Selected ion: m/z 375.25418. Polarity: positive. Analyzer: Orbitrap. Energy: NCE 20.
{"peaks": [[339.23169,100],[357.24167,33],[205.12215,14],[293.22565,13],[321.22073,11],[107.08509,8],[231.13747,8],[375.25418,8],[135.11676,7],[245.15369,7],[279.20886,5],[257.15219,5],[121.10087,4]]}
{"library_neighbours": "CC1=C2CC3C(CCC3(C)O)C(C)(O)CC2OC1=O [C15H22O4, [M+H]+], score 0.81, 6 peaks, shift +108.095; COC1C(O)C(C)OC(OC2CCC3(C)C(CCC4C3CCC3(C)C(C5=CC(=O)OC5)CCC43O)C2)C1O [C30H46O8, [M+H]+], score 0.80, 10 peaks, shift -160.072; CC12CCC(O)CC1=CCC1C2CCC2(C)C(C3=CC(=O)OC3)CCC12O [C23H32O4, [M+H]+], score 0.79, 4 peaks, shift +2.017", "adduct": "[M+H]+", "candidate_formulas": "C16H31F5N4 (0.0 ppm), C20H35FO5 (+0.1 ppm), C23H34O4 (+3.2 ppm), C21H36F2OS (+3.8 ppm); 12 CHNOPSFCl formulas within 5 ppm", "formula": "C23H34O4", "precursor_ion": "C23H35O4+", "fragments": "357.24167 C23H33O3+, 339.23169 C23H31O2+, 321.22073 C23H29O+, 293.22565 C22H29+, 231.13747 C15H19O2+, 205.12215 C13H17O2+, 135.11676 C10H15+, 107.08509 C8H11+", "groups": "lactone, alcohol, steroid-type tetracycle", "name": "Uzarigenin", "smiles": "CC12CCC(O)CC1CCC1C2CCC2(C)C(C3=CC(=O)OC3)CCC12O", "main_family": "Apocynaceae"}
